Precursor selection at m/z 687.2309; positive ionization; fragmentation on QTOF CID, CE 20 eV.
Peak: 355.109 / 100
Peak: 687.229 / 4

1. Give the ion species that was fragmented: [2M+Na]+
2. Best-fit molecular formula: C17H20N2O3S
